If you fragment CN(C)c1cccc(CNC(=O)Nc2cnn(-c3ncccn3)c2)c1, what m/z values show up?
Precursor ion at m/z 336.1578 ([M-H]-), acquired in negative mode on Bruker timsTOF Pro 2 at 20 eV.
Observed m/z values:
> 30 %:
160.063 [C7H6N5-]
5–30 %:
336.157 [C17H18N7O-] / 133.052
≤ 5 %:
186.042 [C8H4N5O-]
Collision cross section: 189.2
